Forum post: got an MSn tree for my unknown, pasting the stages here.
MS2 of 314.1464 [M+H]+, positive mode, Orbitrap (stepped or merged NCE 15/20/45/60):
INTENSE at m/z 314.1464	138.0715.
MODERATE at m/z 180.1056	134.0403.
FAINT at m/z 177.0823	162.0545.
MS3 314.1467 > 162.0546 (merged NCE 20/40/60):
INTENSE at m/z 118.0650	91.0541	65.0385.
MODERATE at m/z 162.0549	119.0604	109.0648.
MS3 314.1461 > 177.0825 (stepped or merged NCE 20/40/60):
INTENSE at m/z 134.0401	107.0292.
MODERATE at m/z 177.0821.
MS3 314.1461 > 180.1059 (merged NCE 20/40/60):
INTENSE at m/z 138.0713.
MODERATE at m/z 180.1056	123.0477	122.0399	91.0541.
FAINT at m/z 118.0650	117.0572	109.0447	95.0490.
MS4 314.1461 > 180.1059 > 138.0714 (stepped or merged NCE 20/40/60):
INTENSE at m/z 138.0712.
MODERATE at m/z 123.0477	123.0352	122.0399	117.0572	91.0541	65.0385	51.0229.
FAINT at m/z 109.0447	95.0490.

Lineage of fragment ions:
C18H18F2N3+ -(C8H8FN)-> C10H10FN2+
C18H18F2N3+ -(C8H5FN)-> C10H13FN2+ -(C2H4N)-> C8H9FN+
Question: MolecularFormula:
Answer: C18H17F2N3
Question: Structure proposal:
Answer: C1CN(c2ccccc2F)CCN1Cc1ccc(C#N)cc1F
